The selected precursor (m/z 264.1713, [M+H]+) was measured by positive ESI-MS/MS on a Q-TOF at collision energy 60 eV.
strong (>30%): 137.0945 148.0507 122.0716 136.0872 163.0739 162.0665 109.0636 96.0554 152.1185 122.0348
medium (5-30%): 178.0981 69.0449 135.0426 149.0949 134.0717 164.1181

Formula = C14H21N3O2
Smiles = CC(C)(C)c1ncc(NC(=O)C2CCCOC2)cn1
